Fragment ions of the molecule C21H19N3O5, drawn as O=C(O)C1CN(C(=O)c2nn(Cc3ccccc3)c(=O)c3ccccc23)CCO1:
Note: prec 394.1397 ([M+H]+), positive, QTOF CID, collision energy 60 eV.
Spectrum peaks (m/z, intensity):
MZ  Abundance
91.0552  100
130.0293  23
102.0347  12
178.0786  8
130.0409  4
CCS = 185.9
